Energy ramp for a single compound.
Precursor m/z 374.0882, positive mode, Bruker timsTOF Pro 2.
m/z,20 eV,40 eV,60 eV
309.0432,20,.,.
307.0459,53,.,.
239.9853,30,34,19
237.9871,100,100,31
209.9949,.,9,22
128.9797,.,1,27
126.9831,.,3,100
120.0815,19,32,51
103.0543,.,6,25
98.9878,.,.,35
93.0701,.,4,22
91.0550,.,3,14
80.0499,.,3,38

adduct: [M+H]+
fragments: 307.0459 C12H11ClF3N2O2+, 209.9949 C7H4ClF3NO+, 103.0543 C8H7+, 93.0701 C7H9+, 80.0499 C5H6N+
formula: C16H15ClF3N3O2
smiles: FC(F)(F)COc1ncc(C(=O)N2CCCC2c2ccc[nH]2)cc1Cl
